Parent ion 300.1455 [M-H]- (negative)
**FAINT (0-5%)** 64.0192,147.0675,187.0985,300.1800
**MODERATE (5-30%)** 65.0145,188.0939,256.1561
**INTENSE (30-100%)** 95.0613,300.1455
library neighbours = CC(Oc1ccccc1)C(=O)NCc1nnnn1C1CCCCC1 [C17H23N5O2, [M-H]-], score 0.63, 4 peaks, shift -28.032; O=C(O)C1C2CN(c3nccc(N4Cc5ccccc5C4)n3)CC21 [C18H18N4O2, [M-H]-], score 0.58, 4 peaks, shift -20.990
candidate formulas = C10H19F4N5O (+0.7 ppm), C12H25F2NO3S (+1.5 ppm), C15H19N5O2 (-3.6 ppm), C8H24N5O5P (+4.2 ppm); 13 CHNOPSFCl formulas within 5 ppm
formula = C15H19N5O2
groups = carboxylic acid, piperidine, pyrazole
smiles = Cc1cc(C)n(-c2ccc(N3CCCC(C(=O)O)C3)nn2)n1
instrument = Orbitrap ID-X, MSn scans merged into one pseudo-MS2
collision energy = stepped or merged NCE 20/40/45/60
